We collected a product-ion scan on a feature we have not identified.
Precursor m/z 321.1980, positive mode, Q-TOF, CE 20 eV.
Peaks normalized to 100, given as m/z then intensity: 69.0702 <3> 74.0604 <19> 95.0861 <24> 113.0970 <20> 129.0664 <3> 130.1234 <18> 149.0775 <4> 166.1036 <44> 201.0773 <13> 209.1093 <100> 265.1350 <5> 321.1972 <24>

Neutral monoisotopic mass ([M+H]+): 321.1980 - 1.0073 = 320.1907 Da
How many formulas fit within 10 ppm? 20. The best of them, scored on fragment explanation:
C20H29ClO +0.1 ppm, 60%
C18H25FN2O2 +2.2 ppm, 98%
C10H24N8O4 -4.1 ppm, 75%
C21H24N2O +5.8 ppm, 75%
C13H28N4O3S +7.8 ppm, 93%
Under C18H25FN2O2, m/z 149.0775 reads as C10H10F+; under C13H28N4O3S it has no valid formula.
Best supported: C18H25FN2O2, mass error +2.2 ppm, RDBE 7.
With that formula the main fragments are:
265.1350 C14H18FN2O2+, loss of C4H8
209.1093 C11H14FN2O+, loss of C7H12O
166.1036 C10H13FN+, loss of C8H13NO2
149.0775 C10H10F+, loss of C8H16N2O2
130.1234 C7H16NO+, loss of C11H10FNO
129.0664 C5H9N2O2+, loss of C13H17F
113.0970 C7H13O+, loss of C11H13FN2O
95.0861 C7H11+, loss of C11H15FN2O2
74.0604 C3H8NO+, loss of C15H18FNO
Compound: C(=O)(NCC1(c2ccc(F)cc2)CC1)NC1CCOC(C)(C)C1; Formula: C18H25FN2O2
